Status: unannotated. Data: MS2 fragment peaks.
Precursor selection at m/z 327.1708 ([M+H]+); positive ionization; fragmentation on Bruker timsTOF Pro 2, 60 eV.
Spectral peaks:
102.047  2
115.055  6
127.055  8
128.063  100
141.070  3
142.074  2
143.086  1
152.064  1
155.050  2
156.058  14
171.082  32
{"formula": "C19H22N2O3", "smiles": "COc1cc(CNC(=O)C2CC(C)CC(=O)N2)cc2ccccc12", "name": "(2S,4S)-N-[(4-methoxynaphthalen-2-yl)methyl]-4-methyl-6-oxopiperidine-2-carboxamide"}
